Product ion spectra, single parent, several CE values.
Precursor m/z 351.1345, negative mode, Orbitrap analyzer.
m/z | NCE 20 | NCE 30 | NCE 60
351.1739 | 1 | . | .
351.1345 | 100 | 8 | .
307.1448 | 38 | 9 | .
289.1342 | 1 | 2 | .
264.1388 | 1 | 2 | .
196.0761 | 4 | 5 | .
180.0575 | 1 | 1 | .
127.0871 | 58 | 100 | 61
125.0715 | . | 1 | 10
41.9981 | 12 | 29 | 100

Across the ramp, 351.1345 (C20H19N2O4-) is the base peak at the low end and 41.9981 (CNO-) at the high end.
1. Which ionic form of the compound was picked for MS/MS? [M-H]-
2. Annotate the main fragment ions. 307.1448 C19H19N2O2-; 127.0871 C6H11N2O-; 41.9981 CNO-
3. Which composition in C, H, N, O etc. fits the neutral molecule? C20H20N2O4
4. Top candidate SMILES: NC(=O)C1CCN(C(=O)c2ccccc2-c2ccccc2C(=O)O)CC1
